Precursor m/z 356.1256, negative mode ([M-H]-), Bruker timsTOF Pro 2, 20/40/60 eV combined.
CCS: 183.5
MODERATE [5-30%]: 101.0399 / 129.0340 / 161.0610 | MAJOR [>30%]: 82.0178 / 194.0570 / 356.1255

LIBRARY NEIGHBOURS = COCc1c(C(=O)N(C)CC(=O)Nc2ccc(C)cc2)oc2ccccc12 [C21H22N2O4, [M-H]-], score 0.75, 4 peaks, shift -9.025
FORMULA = C18H19N3O5
PRECURSOR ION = C18H18N3O5-
FRAGMENTS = 194.0570 C8H8N3O3-, 129.0340 C9H5O-, 82.0178 C3H2N2O-
SMILES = o1c(C(=O)NC2COCC2Oc2cn[nH]c2)c(COC)c2ccccc12
